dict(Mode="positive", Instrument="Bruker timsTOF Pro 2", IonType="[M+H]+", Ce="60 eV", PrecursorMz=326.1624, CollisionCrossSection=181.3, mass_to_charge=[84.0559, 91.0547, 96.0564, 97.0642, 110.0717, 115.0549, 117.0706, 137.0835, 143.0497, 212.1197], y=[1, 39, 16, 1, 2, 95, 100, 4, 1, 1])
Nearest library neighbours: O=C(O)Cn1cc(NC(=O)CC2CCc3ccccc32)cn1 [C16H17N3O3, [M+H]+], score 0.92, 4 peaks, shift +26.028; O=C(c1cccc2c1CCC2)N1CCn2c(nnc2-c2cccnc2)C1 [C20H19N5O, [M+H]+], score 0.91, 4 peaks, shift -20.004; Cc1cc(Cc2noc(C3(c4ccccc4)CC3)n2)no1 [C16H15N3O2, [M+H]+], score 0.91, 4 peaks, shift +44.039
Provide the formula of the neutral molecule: C17H19N5O2
Which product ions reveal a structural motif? 91.0547 = benzyl/tropylium
Canonical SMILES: Cc1nnc2n1CC(C(N)=O)N(C(=O)C1Cc3ccccc3C1)C2
Putative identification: 7-(2,3-dihydro-1H-indene-2-carbonyl)-3-methyl-5H,6H,7H,8H-[1,2,4]triazolo[4,3-a]pyrazine-6-carboxamide
